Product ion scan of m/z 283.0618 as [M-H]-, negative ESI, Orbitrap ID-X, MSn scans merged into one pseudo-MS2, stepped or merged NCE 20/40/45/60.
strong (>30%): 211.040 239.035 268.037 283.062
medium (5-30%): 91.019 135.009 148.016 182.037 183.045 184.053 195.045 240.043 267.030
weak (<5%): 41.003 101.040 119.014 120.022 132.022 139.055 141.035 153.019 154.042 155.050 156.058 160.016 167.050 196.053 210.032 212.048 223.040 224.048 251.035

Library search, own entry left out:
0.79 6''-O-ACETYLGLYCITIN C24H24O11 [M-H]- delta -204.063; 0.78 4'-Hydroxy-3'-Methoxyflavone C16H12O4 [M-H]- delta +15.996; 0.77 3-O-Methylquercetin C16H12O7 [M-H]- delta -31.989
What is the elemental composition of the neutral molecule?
C16H12O5
Is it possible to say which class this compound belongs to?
Isoflavonoids
2D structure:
c1cc2c(=O)c(-c3ccc(O)c(OC)c3)coc2cc1O
What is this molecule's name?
3'-Methoxydaidzein
Family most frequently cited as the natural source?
Fabaceae
